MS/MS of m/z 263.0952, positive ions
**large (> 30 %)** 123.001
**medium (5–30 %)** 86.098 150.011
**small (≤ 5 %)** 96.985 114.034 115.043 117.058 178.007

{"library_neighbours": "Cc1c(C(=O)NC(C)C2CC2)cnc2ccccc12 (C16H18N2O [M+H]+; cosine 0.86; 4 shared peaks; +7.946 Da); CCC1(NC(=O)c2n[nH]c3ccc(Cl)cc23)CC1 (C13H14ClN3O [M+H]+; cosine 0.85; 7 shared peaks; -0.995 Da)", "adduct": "[M+H]+", "neutral_mass": "262.0873", "candidate_formulas": "C14H15ClN2O (+2.4 ppm), C15H10N4O (+9.4 ppm), C10H19N2O2PS (-9.8 ppm); 24 CHNOPSFCl formulas within 10 ppm", "formula": "C14H15ClN2O", "fragments": "150.011 C8H5ClN+, 114.034 C8H4N+, 86.098 C5H12N+", "smiles": "O=C(c1cc2cc(Cl)ccc2[nH]1)N1CCCCC1", "instrument": "Bruker timsTOF Pro 2", "collision_energy": "60 eV", "ccs": "162.3"}
